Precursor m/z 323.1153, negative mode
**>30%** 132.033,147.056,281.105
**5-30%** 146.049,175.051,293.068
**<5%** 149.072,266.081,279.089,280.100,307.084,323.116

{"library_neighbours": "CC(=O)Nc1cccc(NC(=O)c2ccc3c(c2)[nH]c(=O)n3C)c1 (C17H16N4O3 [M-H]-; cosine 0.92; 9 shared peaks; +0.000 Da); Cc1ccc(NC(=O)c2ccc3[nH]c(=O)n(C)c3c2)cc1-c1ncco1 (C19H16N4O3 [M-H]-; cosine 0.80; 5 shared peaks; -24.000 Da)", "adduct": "[M-H]-", "formula": "C17H16N4O3", "fragments": "281.105 C15H13N4O2-; 175.051 C9H7N2O2-; 147.056 C8H7N2O-; 146.049 C8H6N2O-; 132.033 C7H4N2O-", "neutral_losses": "C2H2O (ketene) to 281.105", "smiles": "c1cc(NC(=O)c2ccc3c(c2)[nH]c(=O)n3C)ccc1NC(C)=O", "instrument": "Bruker timsTOF Pro 2", "collision_energy": "40 eV", "ccs": "187.4"}
